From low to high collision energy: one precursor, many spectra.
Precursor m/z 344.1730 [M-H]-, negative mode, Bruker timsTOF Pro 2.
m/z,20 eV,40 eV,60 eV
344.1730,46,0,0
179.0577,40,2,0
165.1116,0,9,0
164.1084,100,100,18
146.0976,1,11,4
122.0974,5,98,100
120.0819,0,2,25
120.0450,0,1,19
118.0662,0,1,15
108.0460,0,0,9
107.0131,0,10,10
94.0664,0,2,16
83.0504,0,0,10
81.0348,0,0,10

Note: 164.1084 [C10H14NO-] is the top peak at low CE, replaced by 122.0974 [C8H12N-] once the energy is high.
Write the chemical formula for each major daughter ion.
179.0577 C7H7N4O2-, 164.1084 C10H14NO-, 146.0976 C10H12N-, 122.0974 C8H12N-, 120.0819 C8H10N-, 120.0450 C7H6NO-, 118.0662 C8H8N-, 94.0664 C6H8N-
Give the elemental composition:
C17H23N5O3
Record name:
N-{1-[(methylcarbamoyl)methyl]-1H-pyrazol-4-yl}-2-(5-methylfuran-2-yl)piperidine-1-carboxamide
Structure, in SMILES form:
CNC(=O)Cn1cc(NC(=O)N2CCCCC2c2ccc(C)o2)cn1
